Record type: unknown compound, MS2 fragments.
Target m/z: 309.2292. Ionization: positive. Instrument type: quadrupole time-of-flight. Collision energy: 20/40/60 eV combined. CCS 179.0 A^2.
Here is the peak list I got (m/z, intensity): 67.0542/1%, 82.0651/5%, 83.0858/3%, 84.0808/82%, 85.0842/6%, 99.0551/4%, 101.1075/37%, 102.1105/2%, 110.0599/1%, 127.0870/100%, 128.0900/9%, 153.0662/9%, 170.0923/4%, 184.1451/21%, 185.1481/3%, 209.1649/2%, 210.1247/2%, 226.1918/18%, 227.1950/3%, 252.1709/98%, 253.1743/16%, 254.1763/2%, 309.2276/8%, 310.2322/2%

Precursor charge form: [M+H]+
What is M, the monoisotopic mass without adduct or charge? 308.2212
Which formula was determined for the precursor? C16H29N4O2+
For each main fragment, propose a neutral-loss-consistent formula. 252.1709 C13H22N3O2+; 184.1451 C9H18N3O+; 127.0870 C6H11N2O+; 101.1075 C5H13N2+; 84.0808 C5H10N+
How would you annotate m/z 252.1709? C13H22N3O2+
Neutral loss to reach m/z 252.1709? C3H7N
Diagnostic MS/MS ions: 84.0808 = tetrahydropyridinium (piperidine type)
Suggest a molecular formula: C16H28N4O2
Index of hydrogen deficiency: 5
Notes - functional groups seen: urea; piperidine
Give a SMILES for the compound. C=CCNC(=O)NC1CCN(C(=O)NC2CCCCC2)CC1
